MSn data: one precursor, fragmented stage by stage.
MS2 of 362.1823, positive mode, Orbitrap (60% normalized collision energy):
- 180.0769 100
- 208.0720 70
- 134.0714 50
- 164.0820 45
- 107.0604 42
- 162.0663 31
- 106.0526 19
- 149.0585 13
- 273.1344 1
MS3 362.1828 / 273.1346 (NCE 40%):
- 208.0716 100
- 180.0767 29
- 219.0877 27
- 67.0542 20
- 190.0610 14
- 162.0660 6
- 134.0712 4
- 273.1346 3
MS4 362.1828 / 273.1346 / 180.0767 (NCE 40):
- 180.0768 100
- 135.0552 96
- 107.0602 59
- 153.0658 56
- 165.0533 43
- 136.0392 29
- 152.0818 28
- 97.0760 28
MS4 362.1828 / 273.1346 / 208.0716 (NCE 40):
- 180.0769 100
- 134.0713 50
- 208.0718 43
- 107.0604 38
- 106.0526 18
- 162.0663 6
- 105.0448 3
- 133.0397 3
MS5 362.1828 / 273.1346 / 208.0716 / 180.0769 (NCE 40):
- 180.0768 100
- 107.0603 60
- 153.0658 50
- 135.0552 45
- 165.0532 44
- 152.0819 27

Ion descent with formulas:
C17H24N5O4+, minus C3H7NO2 gives C14H17N4O2+
ADDUCT	[M+H]+
FORMULA	C17H23N5O4
SMILES	CCOC(=O)NC1CCN(C(=O)c2cc(C)nc3c2c(=O)[nH]n3C)CC1
